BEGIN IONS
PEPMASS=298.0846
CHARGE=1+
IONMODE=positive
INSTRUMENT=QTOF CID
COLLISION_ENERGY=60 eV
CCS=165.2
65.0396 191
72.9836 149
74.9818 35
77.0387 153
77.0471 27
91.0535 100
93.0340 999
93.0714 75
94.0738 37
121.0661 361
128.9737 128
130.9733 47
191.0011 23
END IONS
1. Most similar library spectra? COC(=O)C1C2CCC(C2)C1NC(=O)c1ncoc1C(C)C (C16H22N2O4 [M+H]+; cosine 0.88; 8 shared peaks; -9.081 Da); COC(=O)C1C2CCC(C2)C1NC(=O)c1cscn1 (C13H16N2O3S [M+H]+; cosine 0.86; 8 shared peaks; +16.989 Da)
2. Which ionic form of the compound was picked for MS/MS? [M+H]+
3. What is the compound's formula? C14H16ClNO4
4. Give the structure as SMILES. C1CC2CC1C(NC(=O)c1ccc(Cl)o1)C2C(=O)OC
